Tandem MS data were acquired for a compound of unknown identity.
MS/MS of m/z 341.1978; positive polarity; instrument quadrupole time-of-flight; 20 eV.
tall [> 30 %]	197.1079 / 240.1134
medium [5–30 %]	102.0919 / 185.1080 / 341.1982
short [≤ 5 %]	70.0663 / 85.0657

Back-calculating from [M+H]+, 341.1978 - 1.0073 yields a neutral mass of 340.1905 Da.
Mass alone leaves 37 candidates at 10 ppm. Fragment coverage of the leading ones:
C19H24N4O2 +1.8 ppm, 100%
C9H22F2N10O2 +2.9 ppm, 100%
C11H28N6O4S +3.7 ppm, 100%
Fragment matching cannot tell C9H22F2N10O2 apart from C19H24N4O2; the correct formula is C19H24N4O2 (+1.8 ppm, RDBE 10).
Key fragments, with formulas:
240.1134 C14H14N3O+, loss of C5H11NO
197.1079 C13H13N2+, loss of C6H12N2O2
185.1080 C12H13N2+, loss of C7H12N2O2
102.0919 C5H12NO+, loss of C14H13N3O
70.0663 C4H8N+, loss of C15H17N3O2
Likely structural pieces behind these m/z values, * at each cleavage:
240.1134 *C(=O)NCc1ccc(-n2ccc(C3CC3)n2)cc1
197.1079 *Cc1ccc(-n2ccc(C3CC3)n2)cc1
185.1080 *c1ccc(-n2ccc(C3CC3)n2)cc1
102.0919 *NC1(COC)CC1
Answer: C19H24N4O2, COCC1(NC(=O)NCc2ccc(-n3ccc(C4CC4)n3)cc2)CC1
